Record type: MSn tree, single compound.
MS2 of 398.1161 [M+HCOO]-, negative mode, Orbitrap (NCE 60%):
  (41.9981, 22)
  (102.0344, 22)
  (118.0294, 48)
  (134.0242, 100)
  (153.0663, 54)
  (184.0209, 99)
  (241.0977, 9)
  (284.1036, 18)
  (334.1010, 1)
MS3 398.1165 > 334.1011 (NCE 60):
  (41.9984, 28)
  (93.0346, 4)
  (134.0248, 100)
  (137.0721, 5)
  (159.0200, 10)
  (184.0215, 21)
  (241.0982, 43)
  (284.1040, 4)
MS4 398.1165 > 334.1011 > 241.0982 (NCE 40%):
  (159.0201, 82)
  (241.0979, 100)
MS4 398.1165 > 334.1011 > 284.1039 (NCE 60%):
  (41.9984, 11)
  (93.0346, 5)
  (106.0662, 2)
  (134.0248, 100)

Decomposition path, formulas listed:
C17H18F2N3O6- -(CH4O3)-> C16H14F2N3O3- -(C2HF2NO)-> C14H13N2O2-
C17H18F2N3O6- -(CH4O3)-> C16H14F2N3O3- -(CF2)-> C15H14N3O3-
FORMULA	C16H17F2N3O4
SMILES	NC(=O)C1(NC(=O)CN2C(=O)C(F)(F)Oc3ccccc32)CCCC1
